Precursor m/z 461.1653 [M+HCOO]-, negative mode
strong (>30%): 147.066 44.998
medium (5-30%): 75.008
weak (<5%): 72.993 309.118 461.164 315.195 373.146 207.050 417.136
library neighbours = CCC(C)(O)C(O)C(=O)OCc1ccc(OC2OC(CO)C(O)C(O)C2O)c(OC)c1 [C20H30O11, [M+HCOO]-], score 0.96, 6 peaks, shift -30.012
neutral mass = 416.1682
candidate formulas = C15H27ClF6N2O2 (+1.4 ppm), C19H28O10 (-2.8 ppm), C15H25ClN8O4 (-3.9 ppm); 76 CHNOPSFCl formulas within 5 ppm
formula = C19H28O10
fragments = 147.066 C6H11O4-, 75.008 C2H3O3-, 72.993 C2HO3-, 44.998 CHO2-
class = Organic oxygen compounds > Organooxygen compounds > Carbohydrates and carbohydrate conjugates
smiles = C1(Oc2ccc(COC(=O)C(O)C(C)(O)CC)cc2)OC(CO)C(O)C(O)C1O
instrument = Orbitrap ID-X
collision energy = NCE 20/30/60 merged
